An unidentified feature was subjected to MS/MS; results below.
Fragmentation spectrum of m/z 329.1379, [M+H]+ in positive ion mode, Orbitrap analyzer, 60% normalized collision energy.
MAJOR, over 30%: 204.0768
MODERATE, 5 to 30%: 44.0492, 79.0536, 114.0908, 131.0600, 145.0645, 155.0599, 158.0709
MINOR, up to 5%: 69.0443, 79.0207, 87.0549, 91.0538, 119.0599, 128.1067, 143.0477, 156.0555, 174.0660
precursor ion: C20H17N4O+
formula: C20H16N4O
groups: amide, benzene ring
smiles: Cc1ccc(-n2cnc(C(=O)Nc3ccc4ccccc4c3)n2)cc1
